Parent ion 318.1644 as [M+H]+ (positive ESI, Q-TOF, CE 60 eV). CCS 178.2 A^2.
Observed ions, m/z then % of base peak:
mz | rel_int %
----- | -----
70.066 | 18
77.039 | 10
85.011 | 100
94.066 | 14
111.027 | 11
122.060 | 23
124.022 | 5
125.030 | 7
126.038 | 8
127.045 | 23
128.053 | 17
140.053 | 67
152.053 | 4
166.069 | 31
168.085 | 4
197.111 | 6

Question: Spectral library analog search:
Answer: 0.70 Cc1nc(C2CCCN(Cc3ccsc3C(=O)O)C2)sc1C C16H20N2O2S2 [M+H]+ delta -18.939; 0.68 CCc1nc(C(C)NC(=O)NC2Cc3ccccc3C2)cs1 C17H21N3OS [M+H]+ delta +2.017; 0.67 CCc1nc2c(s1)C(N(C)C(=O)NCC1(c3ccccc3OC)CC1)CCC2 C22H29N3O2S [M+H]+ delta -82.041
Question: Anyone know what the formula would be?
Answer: C17H23N3OS
Question: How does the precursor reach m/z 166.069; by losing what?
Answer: C8H12N2O
Question: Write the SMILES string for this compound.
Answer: CCc1nc2c(s1)C(N(C)C(=O)c1[nH]c(C)cc1C)CCC2
